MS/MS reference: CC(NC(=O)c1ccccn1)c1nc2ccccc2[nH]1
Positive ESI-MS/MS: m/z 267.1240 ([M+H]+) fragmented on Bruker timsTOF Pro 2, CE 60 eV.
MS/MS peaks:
MZ: 92.0503 145.0768 78.0341 119.0612 65.0391 77.0390 118.0655 91.0548 128.0506
Abund: 100 63 34 24 22 5 3 3 2
ann: - [C9H9N2+] [C5H4N+] [C7H7N2+] - [C6H5+] - - [C9H6N+]
